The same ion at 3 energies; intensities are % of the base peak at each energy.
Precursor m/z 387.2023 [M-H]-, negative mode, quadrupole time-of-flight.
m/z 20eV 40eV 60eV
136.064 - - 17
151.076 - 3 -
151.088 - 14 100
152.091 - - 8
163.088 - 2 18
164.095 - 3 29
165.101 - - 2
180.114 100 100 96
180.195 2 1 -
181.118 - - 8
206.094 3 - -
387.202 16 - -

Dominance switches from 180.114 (C9H14N3O-) to 151.088 (C8H11N2O-) across the collision energy range.
fragments: 180.114 C9H14N3O-, 164.095 C9H12N2O-, 163.088 C9H11N2O-, 151.088 C8H11N2O-, 136.064 C7H8N2O-
formula: C18H27F3N4O2
smiles: C1CCCC(C(NC(=O)NCc2c(CC)c(CC)n[nH]c2=O)C(F)(F)F)C1
